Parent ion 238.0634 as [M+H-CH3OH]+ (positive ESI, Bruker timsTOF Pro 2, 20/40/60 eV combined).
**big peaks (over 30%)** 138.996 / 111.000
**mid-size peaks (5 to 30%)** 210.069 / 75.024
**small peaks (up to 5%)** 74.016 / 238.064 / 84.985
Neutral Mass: 269.0819
Formula: C13H16ClNO3
Smiles: COC(=O)C(C)(C)CNC(=O)c1cccc(Cl)c1
